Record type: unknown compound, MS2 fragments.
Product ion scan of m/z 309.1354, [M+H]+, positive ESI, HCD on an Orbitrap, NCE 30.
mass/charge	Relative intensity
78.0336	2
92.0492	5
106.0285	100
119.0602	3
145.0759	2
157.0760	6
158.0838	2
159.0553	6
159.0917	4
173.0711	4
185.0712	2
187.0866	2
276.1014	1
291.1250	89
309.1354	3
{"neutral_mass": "308.1273", "precursor_ion": "C17H17N4O2+", "fragments": "291.1250 C17H15N4O+; 173.0711 C10H9N2O+; 159.0917 C10H11N2+; 157.0760 C10H9N2+; 106.0285 C6H4NO+", "neutral_losses": "H2O (water) to 291.1250", "formula": "C17H16N4O2", "rdbe": "12", "class": "Azoles / Pyrazoles", "groups": "amide, benzene ring, pyridine, pyrazole", "smiles": "Cc1c(NC(=O)c2cccnc2)c(=O)n(-c2ccccc2)n1C", "name": "nifenazone"}
